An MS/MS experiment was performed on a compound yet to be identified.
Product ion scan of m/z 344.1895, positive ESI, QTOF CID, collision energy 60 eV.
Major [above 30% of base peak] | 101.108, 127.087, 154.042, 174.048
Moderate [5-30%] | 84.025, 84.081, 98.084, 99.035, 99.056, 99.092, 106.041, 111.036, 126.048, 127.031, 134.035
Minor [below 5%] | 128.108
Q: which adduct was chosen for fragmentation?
[M+H]+
So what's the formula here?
C15H23F2N5O2
Can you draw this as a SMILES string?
N(C(=O)N1CCCN(C(=O)C(C)C)CC1)c1ccn(CC(F)F)n1
Structure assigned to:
N-[1-(2,2-difluoroethyl)-1H-pyrazol-3-yl]-4-(2-methylpropanoyl)-1,4-diazepane-1-carboxamide
